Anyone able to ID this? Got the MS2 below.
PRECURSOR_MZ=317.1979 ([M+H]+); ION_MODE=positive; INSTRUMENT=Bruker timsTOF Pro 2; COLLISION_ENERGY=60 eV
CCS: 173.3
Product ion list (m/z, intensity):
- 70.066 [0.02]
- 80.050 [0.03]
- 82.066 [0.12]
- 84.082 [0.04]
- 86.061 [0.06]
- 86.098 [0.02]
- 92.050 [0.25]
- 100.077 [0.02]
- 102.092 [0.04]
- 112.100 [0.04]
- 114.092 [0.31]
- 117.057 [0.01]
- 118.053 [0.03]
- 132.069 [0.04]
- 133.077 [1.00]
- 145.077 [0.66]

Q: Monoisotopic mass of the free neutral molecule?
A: 316.1899
Q: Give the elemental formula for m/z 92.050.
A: C6H6N+
Q: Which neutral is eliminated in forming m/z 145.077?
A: C8H16N2O2
Q: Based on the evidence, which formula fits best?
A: C17H24N4O2
Q: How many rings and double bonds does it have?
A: 8
Q: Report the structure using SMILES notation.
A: COCCN1CCCN(Cc2cnc3ccc(C)cn23)CC1=O
